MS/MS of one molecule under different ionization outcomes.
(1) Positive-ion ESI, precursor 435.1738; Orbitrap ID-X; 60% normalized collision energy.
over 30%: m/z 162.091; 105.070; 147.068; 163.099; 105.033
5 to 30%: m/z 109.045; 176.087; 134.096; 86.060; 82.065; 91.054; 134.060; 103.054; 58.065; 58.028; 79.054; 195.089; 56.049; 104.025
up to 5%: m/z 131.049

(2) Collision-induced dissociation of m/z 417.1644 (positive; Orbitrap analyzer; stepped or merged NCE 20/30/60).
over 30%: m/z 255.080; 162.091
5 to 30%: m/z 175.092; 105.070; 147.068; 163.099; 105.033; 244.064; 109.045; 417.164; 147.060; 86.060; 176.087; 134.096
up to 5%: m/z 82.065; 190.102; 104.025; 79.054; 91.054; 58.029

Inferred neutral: 434.1665 from 435.1738 as [M+H]+; 434.1677 from 417.1644 as [M+H-H2O]+
Q: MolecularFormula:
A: C22H27FN2O4S
Q: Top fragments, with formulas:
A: from the [M+H-H2O]+ precursor, 255.080 C11H15N2O3S+, 175.092 C12H12F+, 162.091 C10H12NO+, 147.068 C9H9NO+, 105.070 C8H9+
Q: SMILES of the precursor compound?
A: CCN(C)C(=O)c1cccc(S(=O)(=O)N2CCC(O)(Cc3ccccc3F)CC2)c1
